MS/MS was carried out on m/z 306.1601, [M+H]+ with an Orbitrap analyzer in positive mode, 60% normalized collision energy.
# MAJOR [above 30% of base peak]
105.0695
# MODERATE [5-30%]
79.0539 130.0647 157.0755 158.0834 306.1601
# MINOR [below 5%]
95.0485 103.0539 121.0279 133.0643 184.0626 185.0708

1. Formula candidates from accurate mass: C19H19N3O (0.0 ppm), C11H20F5N3O (+0.6 ppm), C9H17F2N9O (+1.3 ppm), C13H24ClF4N (-1.7 ppm); 10 CHNOPSFCl formulas within 5 ppm
2. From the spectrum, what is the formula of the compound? C19H19N3O
3. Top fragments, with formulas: 158.0834 C10H10N2+, 157.0755 C10H9N2+, 105.0695 C8H9+
4. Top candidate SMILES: Cc1ccc(C)c(C(=O)NCc2ccc(-n3ccnc3)cc2)c1
5. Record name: N-{[4-(1H-IMIDAZOL-1-YL)PHENYL]METHYL}-2,5-DIMETHYLBENZAMIDE
